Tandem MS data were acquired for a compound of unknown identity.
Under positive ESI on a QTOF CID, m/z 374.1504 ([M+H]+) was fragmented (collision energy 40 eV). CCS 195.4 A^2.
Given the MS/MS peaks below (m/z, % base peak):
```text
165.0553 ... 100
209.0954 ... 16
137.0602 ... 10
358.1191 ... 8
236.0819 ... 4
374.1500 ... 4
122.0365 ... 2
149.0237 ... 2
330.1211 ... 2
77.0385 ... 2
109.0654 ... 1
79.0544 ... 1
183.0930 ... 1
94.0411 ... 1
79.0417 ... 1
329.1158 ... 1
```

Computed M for [M+H]+: 374.1504 - 1.0073 = 373.1431
My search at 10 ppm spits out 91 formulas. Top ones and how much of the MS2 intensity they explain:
C15H19N9OS -0.5 ppm, 100%
C22H19N3O3 +1.3 ppm, 100%
C19H20FN3O4 -1.8 ppm, 100%
C12H17F2N9O3 +2.4 ppm, 100%
C10H19F4N9S +2.9 ppm, 100%
Coverage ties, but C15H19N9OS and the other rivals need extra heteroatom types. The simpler C22H19N3O3 is right (+1.3 ppm; RDBE 15).
Given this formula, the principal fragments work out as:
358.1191 C21H16N3O3+, loss of CH4
236.0819 C14H10N3O+, loss of C8H10O2
165.0553 C9H9O3+, loss of C13H11N3
137.0602 C8H9O2+, loss of C14H11N3O
Best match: COc1ccc(C(=O)Nc2c(-c3ccccc3)nc3ccccn23)cc1OC [C22H19N3O3]
